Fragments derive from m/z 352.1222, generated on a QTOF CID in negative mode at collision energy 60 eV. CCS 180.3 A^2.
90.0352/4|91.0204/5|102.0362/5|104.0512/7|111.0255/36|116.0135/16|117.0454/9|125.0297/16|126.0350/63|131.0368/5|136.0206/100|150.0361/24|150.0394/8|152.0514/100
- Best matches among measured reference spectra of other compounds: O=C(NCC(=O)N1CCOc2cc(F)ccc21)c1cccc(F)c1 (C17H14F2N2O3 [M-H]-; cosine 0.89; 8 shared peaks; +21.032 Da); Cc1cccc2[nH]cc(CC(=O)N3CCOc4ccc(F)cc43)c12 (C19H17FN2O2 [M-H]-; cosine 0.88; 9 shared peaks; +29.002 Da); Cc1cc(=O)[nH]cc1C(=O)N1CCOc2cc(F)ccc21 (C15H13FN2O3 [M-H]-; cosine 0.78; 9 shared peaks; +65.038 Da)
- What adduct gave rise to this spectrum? [M-H]-
- Determine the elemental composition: C18H16FN5O2
- Annotated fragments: 152.0514 C8H7FNO-; 136.0206 C7H3FNO-; 111.0255 C6H4FO-
- What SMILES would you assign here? CC(C(=O)N1CCOc2cc(F)ccc21)n1nnc(-c2ccccc2)n1
